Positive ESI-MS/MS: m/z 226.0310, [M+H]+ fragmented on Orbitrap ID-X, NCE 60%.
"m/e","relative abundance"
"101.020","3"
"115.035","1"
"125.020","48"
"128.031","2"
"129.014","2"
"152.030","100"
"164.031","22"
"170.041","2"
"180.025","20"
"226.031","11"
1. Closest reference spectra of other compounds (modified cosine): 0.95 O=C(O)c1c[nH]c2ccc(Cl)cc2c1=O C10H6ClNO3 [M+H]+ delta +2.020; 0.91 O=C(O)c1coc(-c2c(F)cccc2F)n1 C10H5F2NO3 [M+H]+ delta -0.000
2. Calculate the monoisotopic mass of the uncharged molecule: 225.0237
3. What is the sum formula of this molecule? C10H5F2NO3
4. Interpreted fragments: 180.025 C9H4F2NO+, 164.031 C9H4F2N+, 152.030 C8H4F2N+
5. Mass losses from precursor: CH2O2 (formic acid (or H2O + CO)) to 180.025
6. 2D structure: O=C(O)c1c[nH]c2cc(F)c(F)cc2c1=O
